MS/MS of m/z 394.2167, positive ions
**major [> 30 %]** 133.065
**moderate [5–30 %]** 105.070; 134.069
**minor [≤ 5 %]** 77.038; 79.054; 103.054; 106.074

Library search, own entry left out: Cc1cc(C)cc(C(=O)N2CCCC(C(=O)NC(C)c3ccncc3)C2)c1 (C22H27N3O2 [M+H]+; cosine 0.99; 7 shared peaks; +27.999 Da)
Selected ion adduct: [M+H]+
What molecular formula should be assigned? C20H31N3O3S
Any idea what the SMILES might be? N(C)(C1CCCCC1)S(=O)(=O)N1CCN(C(=O)c2ccc(C)cc2C)CC1
Compound: N-cyclohexyl-4-(2,4-dimethylbenzoyl)-N-methylpiperazine-1-sulfonamide
Which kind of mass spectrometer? Bruker timsTOF Pro 2
Collision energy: 40 eV
CCS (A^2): 199.3
